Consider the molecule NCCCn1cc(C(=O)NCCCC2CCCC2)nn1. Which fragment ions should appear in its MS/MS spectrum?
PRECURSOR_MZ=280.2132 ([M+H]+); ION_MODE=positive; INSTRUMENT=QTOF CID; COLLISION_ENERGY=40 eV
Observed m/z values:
82.0288 | 4 = C4H4NO+
84.0447 | 5 = C4H6NO+
85.0762 | 4
97.0764 | 8
99.0918 | 5
110.0719 | 2 = C5H8N3+
111.1162 | 2 = C8H15+
124.0879 | 9
125.0716 | 100
128.1440 | 6 = C8H18N+
263.1872 | 9 = C14H23N4O+
Ion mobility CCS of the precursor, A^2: 190.0
